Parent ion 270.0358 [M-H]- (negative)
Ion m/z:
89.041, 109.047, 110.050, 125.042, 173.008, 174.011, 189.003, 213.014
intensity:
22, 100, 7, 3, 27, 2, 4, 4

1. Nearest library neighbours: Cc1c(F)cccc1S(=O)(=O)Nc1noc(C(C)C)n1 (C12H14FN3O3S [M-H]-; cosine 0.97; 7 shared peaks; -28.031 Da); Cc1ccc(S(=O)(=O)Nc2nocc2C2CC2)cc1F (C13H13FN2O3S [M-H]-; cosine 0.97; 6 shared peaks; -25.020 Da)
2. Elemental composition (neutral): C10H10FN3O3S
3. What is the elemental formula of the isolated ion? C10H9FN3O3S-
4. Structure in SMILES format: c1ccc(S(=O)(=O)Nc2nonc2C)c(C)c1F
5. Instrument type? Bruker timsTOF Pro 2
6. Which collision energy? 40 eV
7. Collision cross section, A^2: 151.9
